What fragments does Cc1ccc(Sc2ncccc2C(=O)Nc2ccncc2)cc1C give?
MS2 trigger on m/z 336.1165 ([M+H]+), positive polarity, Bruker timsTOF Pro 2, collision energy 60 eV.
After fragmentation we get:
Peak m/z	RA
198.0377	1.00
199.0452	0.81
227.0400	0.34
214.0686	0.31
213.0606	0.25
242.0637	0.21
180.0812	0.21
181.0882	0.20
212.0533	0.19
210.0915	0.17
200.0431	0.17
226.0328	0.17
